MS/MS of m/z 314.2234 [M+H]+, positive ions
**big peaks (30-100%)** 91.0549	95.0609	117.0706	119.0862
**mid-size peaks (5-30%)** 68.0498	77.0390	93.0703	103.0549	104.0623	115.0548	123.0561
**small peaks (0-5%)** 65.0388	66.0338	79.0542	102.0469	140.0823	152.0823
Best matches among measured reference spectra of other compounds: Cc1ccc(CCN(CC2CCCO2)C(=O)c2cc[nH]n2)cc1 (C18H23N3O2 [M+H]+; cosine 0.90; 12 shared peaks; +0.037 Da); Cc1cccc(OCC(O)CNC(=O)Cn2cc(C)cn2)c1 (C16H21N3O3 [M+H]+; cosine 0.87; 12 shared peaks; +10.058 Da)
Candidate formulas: C11H29ClFN7 (+1.4 ppm), C16H28FN3O2 (-1.4 ppm), C19H27N3O (+2.3 ppm), C13H29F2N3O3 (-5.0 ppm), C12H24FN9 (+7.2 ppm); 11 CHNOPSFCl formulas within 10 ppm
Give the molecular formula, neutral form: C19H27N3O
Product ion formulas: 119.0862 C9H11+, 95.0609 C5H7N2+, 91.0549 C7H7+
Indicative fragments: 91.0549 = benzyl/tropylium, 77.0390 = phenyl
Proposed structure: Cc1ccccc1C(C)N(CC(C)C)C(=O)Cc1cnn(C)c1
Identified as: 2-(1-methyl-1H-pyrazol-4-yl)-N-[1-(2-methylphenyl)ethyl]-N-(2-methylpropyl)acetamide
MS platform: Bruker timsTOF Pro 2
Energy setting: 60 eV
Collision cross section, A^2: 183.2
